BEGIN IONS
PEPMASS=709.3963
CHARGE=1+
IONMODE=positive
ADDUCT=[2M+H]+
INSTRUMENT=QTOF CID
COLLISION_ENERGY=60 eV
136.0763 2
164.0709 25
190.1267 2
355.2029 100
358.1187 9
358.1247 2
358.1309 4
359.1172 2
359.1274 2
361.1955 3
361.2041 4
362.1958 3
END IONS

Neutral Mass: 354.1943
Precursor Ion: C42H53N4O6+
Fragments: 355.2029 C21H27N2O3+, 164.0709 C9H10NO2+
Formula: C21H26N2O3
Rdbe: 10
Groups: amide, methoxy, benzene ring, pyridine, piperidine
Smiles: COc1cccc(C2CCN(C(=O)c3cc(O)nc(C(C)C)c3)CC2)c1
